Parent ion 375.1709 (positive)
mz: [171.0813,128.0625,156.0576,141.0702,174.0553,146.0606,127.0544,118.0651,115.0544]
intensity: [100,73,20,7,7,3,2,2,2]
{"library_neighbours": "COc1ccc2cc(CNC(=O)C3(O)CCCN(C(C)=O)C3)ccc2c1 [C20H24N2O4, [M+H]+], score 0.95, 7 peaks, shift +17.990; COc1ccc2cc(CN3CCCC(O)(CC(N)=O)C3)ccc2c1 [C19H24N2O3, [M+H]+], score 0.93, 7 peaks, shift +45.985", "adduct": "[M+H]+", "candidate_formulas": "C23H22N2O3 (+1.6 ppm), C20H29ClF2S (-2.8 ppm), C13H23ClF4N6 (+7.3 ppm); 93 CHNOPSFCl formulas within 10 ppm", "formula": "C23H22N2O3", "fragments": "174.0553 C10H8NO2+; 171.0813 C12H11O+; 156.0576 C11H8O+; 141.0702 C11H9+; 128.0625 C10H8+", "smiles": "COc1ccc2cc(CN(C)C(=O)c3ccc4c(c3)CCC(=O)N4)ccc2c1", "instrument": "Bruker timsTOF Pro 2", "collision_energy": "60 eV", "ccs": "196.5"}
